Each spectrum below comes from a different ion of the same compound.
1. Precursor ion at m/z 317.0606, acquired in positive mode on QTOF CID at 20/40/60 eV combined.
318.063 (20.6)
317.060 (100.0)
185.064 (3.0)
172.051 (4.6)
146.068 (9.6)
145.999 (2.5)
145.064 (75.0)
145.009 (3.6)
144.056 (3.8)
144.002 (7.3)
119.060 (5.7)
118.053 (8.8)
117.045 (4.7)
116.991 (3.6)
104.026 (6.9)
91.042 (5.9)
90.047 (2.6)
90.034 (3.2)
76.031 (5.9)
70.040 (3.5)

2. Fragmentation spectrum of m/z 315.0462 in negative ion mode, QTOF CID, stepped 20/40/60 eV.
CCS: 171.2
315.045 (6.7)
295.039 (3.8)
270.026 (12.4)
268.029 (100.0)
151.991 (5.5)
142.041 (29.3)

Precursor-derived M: 316.0533 from 317.0606 as [M+H]+; 316.0535 from 315.0462 as [M-H]-.
{"formula": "C15H10ClFN4O", "fragments": "from the [M+H]+ precursor, 185.064 C12H8FN+, 172.051 C9H6N3O+, 144.002 C6H4ClFN+, 90.034 C6H4N+, 70.040 C2H4N3+", "smiles": "O=C(Nc1ccc(Cl)cc1F)c1ccc(-n2cncn2)cc1", "name": "N-(4-chloro-2-fluorophenyl)-4-(1H-1,2,4-triazol-1-yl)benzamide"}
